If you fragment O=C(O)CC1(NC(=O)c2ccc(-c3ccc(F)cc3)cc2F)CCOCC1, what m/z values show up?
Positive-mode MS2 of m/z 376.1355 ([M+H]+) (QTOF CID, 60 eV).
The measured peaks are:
high: 217.0464 / 188.0442 / 189.0513
mid: 169.0455 / 171.0611 / 170.0529
Ion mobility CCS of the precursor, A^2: 186.8
